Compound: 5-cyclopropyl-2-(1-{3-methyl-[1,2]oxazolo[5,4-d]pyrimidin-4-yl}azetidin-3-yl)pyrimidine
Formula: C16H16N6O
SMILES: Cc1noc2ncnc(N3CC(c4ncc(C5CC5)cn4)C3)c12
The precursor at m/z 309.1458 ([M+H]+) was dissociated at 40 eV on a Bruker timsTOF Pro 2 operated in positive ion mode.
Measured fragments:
质荷比	相对强度 [%]	归属
67.055	12
81.045	7	C4H5N2+
82.029	6
93.045	6	C5H5N2+
94.065	12
107.024	34
109.040	34
135.043	6
136.051	14	C6H6N3O+
147.092	100	C9H11N2+
159.092	27	C10H11N2+
163.062	93	C7H7N4O+
174.103	6	C10H12N3+
186.103	9
202.098	7
254.140	8
